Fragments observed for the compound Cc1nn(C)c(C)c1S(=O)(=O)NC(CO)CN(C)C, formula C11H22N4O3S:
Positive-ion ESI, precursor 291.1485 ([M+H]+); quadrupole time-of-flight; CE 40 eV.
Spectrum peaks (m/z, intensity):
173.039 1000 <C6H9N2O2S+>; 111.093 383 <C6H11N2+>; 109.077 248 <C6H9N2+>; 101.108 161 <C5H13N2+>; 125.072 152; 84.081 143 <C5H10N+>; 72.081 72 <C4H10N+>; 102.091 69 <C5H12NO+>; 123.093 49; 175.034 35; 181.064 33 <C5H13N2O3S+>.
